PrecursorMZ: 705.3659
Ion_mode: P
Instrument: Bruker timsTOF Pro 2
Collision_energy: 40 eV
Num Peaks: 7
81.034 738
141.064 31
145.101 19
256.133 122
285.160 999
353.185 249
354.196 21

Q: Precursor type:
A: [2M+H]+
Q: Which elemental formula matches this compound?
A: C21H24N2O3
Q: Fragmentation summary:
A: 353.185 C21H25N2O3+; 285.160 C17H21N2O2+; 81.034 C5H5O+
Q: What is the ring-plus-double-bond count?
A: 11
Q: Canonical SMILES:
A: O=C(NCC1(c2ccccc2)CCC1)C1CC(=O)N(Cc2ccco2)C1
Q: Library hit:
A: 1-[(furan-2-yl)methyl]-5-oxo-N-[(1-phenylcyclobutyl)methyl]pyrrolidine-3-carboxamide
